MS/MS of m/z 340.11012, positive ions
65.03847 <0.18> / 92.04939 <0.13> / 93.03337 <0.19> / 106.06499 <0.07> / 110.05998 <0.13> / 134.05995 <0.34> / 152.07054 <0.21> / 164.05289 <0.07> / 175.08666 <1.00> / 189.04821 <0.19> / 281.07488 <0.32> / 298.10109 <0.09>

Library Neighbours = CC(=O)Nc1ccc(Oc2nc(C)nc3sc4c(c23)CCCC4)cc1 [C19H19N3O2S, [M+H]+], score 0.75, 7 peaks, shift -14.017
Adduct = [M+H]+
Formula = C18H17N3O2S
Fragments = 281.07488 C16H13N2OS+, 189.04821 C10H9N2S+, 152.07054 C8H10NO2+, 134.05995 C8H8NO+, 93.03337 C6H5O+
Smiles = CC(=O)Nc1cccc(Oc2nc(C)nc3sc4c(c23)CCC4)c1
Name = N-{3-[(2-methyl-6,7-dihydro-5H-cyclopenta[4,5]thieno[2,3-d]pyrimidin-4-yl)oxy]phenyl}acetamide
Instrument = Orbitrap ID-X
Collision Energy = 60% (normalized)
